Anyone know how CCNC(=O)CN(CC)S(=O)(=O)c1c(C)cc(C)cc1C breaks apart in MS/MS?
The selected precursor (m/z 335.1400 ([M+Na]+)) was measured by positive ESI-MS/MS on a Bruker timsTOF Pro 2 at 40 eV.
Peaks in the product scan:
ProductMz;Int.;ion
80.0475;2;C3H7NNa+
95.0347;37;C3H6NNaO+
137.0694;100;C5H10N2NaO+
138.0678;2;
151.0850;6;C6H12N2NaO+
